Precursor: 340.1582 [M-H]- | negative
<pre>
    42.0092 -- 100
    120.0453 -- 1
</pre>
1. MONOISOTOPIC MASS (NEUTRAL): 341.1652
2. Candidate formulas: C12H28ClN5O2S (+0.7 ppm), C18H20FN5O (+0.8 ppm), C20H24ClN3 (-1.2 ppm), C11H28N5O3PS (+1.3 ppm), C17H27NO4S (-1.8 ppm); 18 CHNOPSFCl formulas within 5 ppm
3. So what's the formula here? C18H20FN5O
4. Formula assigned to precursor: C18H19FN5O-
5. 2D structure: CCCn1nnnc1NCc1ccccc1OCc1ccc(F)cc1
6. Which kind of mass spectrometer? Orbitrap ID-X
7. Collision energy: NCE 60
